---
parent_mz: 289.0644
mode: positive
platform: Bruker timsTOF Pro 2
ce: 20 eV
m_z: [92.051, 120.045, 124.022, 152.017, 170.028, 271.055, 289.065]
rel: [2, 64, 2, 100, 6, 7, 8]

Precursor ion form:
[M+H]+
Neutral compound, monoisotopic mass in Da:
288.0569
Neutral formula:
C14H12N2O3S
Which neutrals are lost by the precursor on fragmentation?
H2O (water) to 271.055
SMILES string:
C(=O)(O)c1ccc(NC(=O)c2csc(C3CC3)n2)cc1
